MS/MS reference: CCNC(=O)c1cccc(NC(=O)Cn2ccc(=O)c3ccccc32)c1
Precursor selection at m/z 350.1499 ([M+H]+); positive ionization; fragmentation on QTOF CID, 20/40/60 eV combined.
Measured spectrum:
strong (>30%): 350.151 [C20H20N3O3+]
medium (5-30%): 305.093 [C18H13N2O3+] 132.045 [C8H6NO+] 146.061 [C9H8NO+] 287.082 [C18H11N2O2+] 104.050 [C7H6N+] 277.098 [C17H13N2O2+] 158.061 [C10H8NO+]
weak (<5%): 249.103 [C16H13N2O+] 159.068 [C10H9NO+] 177.103 [C10H13N2O+] 106.066 [C7H8N+] 130.065 [C9H8N+] 259.087 [C17H11N2O+] 304.109 [C18H14N3O2+]
